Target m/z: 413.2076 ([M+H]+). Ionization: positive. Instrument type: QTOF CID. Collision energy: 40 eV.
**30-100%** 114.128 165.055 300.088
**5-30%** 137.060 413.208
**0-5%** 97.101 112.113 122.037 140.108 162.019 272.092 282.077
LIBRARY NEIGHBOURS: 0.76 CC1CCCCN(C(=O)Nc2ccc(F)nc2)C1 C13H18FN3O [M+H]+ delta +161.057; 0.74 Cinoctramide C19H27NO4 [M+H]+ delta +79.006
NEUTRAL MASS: 412.1998
FORMULA: C23H28N2O5
SMILES: CCC1CCCN(C(=O)c2cc(NC(=O)c3cc(OC)cc(OC)c3)ccc2O)C1
